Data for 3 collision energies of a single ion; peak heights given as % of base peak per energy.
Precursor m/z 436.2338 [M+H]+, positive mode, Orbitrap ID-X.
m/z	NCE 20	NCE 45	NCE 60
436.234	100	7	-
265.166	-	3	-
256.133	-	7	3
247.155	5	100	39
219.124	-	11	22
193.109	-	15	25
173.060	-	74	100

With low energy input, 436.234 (C24H30N5O3+) is the prominent product ion; with high energy input, 173.060 (C11H9O2+) is.
FRAGMENTS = 247.155 C13H19N4O+, 219.124 C11H15N4O+, 193.109 C9H13N4O+, 173.060 C11H9O2+
FORMULA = C24H29N5O3
SMILES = CCc1ccc2occ(C(=O)NC3CCCN(c4cc(N5CCOCC5)ncn4)C3)c2c1
